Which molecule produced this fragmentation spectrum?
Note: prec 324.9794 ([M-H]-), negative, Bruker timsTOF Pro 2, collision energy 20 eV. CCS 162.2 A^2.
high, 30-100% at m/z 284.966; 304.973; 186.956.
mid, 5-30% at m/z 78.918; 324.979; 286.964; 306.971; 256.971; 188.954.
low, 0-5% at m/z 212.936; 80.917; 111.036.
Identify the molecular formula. C13H9BrF2N2O. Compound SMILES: O=C(Cc1cc(Br)ccc1F)Nc1ccncc1F.
